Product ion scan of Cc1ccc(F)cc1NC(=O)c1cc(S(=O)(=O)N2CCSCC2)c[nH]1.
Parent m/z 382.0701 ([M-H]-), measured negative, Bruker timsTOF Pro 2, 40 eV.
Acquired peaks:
high (above 30% of base peak)	216.070 382.069 [C16H17FN3O3S2-]
mid (5-30%)	231.026 [C8H11N2O2S2-] 128.989 [C4H3NO2S-] 280.032 232.066
low (below 5%)	187.067 [C11H8FN2-]
CCS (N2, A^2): 190.8
